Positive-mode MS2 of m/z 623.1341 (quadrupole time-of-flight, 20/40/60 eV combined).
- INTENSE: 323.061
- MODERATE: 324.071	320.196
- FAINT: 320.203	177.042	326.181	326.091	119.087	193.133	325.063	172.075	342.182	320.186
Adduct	[2M+Na]+
Neutral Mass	300.0733
Formula	C16H13FN2OS
Smiles	CN(Cc1cccc(F)c1)C(=O)c1ccc2ncsc2c1
